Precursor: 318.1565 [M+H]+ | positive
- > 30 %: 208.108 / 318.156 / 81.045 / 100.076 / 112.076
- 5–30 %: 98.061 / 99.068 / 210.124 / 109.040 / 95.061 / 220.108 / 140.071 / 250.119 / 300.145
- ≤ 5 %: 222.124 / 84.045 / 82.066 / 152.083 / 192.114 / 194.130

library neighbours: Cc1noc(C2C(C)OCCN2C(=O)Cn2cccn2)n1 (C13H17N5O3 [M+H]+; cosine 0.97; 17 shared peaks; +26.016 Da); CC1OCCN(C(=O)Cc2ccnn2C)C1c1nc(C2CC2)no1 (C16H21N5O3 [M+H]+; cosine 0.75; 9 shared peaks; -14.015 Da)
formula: C15H19N5O3
groups: amide, morpholine, pyrazole
smiles: C1(C)OCCN(C(=O)Cn2cccn2)C1c1nc(C2CC2)no1
instrument: Bruker timsTOF Pro 2
collision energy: stepped 20/40/60 eV
ccs: 174.0
